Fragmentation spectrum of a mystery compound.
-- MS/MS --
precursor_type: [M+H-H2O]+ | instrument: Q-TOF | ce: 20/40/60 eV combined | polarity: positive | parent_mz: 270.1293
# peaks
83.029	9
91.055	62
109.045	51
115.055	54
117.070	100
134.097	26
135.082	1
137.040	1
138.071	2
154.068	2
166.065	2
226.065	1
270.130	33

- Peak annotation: 117.070 C9H9+; 109.045 C7H6F+; 91.055 C7H7+
- What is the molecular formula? C17H18FNO2
- What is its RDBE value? 9
- Structure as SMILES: O=C(Cc1ccc(F)cc1)NCC(O)Cc1ccccc1
